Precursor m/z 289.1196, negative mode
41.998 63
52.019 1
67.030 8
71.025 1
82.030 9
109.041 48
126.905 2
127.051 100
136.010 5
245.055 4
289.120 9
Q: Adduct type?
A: [M-H]-
Q: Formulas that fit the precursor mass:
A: C15H18N2O4 (+0.8 ppm), C10H21F3N2O2S (-2.4 ppm), C13H23O5P (-4.9 ppm); 15 CHNOPSFCl formulas within 5 ppm
Q: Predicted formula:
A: C15H18N2O4
Q: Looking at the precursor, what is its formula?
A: C15H17N2O4-
Q: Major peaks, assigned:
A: 127.051 C5H7N2O2-; 109.041 C5H5N2O-; 82.030 C4H4NO-; 67.030 C3H3N2-; 41.998 CNO-
Q: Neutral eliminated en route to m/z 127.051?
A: C10H10O2
Q: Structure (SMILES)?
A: N1C(=O)CCC(NC(=O)CCc2cccc(OC)c2)C1=O
Q: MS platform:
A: Orbitrap ID-X, MSn scans merged into one pseudo-MS2
Q: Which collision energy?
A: NCE 20/30/40/60 merged
